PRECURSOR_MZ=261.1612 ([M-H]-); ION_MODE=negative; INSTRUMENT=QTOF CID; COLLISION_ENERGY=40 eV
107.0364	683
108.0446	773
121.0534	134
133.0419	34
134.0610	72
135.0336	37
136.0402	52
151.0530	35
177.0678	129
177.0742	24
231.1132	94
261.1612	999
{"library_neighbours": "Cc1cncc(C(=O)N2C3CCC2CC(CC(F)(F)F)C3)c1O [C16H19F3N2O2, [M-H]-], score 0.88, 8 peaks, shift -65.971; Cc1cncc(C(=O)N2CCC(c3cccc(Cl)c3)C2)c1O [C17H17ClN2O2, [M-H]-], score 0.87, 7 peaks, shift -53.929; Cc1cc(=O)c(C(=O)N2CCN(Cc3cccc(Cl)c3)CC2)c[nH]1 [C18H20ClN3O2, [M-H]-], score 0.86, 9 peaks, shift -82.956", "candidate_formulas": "C8H22N8S (-1.3 ppm), C15H22N2O2 (+1.3 ppm), C12H23FN2O3 (-3.0 ppm), C10H23ClN6 (+4.6 ppm), C14H27ClO2 (-5.7 ppm); 7 CHNOPSFCl formulas within 10 ppm", "formula": "C15H22N2O2", "fragments": "121.0534 C7H7NO-; 108.0446 C6H6NO-; 107.0364 C6H5NO-", "smiles": "c1ncc(C)c(O)c1C(=O)N1CCCCCC1CC"}
